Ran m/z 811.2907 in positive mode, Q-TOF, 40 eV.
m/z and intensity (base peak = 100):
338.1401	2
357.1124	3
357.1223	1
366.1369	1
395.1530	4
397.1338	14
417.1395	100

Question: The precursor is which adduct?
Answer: [2M+Na]+
Question: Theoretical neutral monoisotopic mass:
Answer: 394.1504
Question: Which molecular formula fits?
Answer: C20H21F3N2O3
